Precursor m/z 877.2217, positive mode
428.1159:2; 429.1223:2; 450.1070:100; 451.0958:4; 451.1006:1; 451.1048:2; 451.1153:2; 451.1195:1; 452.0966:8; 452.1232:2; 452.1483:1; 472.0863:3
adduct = [2M+Na]+
formula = C19H20F3N3O3S
instrument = Bruker timsTOF Pro 2
collision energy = stepped 20/40/60 eV
